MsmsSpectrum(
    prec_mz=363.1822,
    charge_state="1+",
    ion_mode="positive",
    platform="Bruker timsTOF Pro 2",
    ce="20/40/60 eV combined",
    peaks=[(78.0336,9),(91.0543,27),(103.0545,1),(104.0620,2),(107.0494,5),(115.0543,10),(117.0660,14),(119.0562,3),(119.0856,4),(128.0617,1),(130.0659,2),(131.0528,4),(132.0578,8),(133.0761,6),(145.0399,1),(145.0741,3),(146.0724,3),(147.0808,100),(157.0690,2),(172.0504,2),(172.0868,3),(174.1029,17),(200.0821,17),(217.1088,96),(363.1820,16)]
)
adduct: [M+H]+
formula: C21H22N4O2
smiles: CCc1c(C(=O)NC2CCc3c(OC)cccc32)cnn1-c1ccccn1
